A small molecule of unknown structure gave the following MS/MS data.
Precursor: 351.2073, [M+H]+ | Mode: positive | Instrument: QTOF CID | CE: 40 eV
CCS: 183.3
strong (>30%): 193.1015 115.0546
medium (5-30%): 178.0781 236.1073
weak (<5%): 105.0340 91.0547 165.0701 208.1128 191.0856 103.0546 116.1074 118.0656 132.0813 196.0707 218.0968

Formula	C22H26N2O2
Smiles	O=C(NCCC1CCOC1)N1Cc2ccccc2CC1c1ccccc1
